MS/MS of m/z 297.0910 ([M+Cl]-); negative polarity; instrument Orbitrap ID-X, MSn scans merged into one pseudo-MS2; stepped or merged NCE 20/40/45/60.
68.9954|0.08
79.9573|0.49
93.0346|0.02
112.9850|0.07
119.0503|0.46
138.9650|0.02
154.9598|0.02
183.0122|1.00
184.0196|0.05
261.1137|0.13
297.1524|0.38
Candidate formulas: C12H19FO5 (-0.2 ppm), C8H15F5N4 (-0.3 ppm), C16H14N4 (-0.9 ppm), C13H20F2OS (+5.0 ppm); 7 CHNOPSFCl formulas within 5 ppm. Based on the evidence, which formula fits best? C16H14N4. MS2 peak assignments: 261.1137 C16H13N4-. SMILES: c1cncc(C2CC2Nc2ncnc3ccccc23)c1.
